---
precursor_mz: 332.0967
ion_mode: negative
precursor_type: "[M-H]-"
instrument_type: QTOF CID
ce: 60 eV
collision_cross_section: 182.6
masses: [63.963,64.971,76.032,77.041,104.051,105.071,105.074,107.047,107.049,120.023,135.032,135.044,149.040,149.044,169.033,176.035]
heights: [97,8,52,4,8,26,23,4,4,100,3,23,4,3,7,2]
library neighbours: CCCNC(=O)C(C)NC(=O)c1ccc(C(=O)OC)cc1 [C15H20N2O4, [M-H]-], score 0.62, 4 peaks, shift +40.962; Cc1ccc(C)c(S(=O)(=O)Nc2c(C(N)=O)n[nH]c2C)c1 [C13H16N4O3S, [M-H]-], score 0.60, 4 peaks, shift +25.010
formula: C17H19NO4S
precursor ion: C17H18NO4S-
fragments: 169.033 C8H9O2S-; 135.044 C8H7O2-; 120.023 C7H4O2-; 105.071 C8H9-; 104.051 C7H6N-; 76.032 C6H4-; 64.971 HO2S-; 63.963 O2S-
smiles: COC(=O)c1ccc(CNS(=O)(=O)c2ccc(C)cc2C)cc1
name: methyl 4-[(2,4-dimethylbenzenesulfonamido)methyl]benzoate
